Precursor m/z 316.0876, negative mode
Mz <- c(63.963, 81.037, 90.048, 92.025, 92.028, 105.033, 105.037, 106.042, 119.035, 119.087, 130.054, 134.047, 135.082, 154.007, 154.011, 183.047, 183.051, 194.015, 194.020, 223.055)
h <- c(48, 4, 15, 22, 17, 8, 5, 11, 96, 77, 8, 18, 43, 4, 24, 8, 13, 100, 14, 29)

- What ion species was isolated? [M-H]-
- State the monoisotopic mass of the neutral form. 317.0946
- Identify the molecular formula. C14H15N5O2S
- Interpreted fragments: 119.087 C9H11-, 119.035 C5H3N4-, 63.963 O2S-
- Name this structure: 4-propyl-N-{[1,2,4]triazolo[1,5-a]pyrimidin-2-yl}benzene-1-sulfonamide
- Write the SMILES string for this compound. CCCc1ccc(S(=O)(=O)Nc2nc3ncccn3n2)cc1
- Instrument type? Bruker timsTOF Pro 2
- Energy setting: 60 eV
- Collision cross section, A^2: 178.0
